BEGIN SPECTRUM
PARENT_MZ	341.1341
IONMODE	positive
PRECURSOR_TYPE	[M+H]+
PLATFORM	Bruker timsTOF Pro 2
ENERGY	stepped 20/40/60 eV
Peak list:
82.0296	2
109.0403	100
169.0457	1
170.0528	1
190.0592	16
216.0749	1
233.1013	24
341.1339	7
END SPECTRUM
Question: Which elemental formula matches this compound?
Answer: C14H15F3N6O
Question: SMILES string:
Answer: c1(C)[nH]ncc1C(=O)N1CCN(c2nccc(C(F)(F)F)n2)CC1
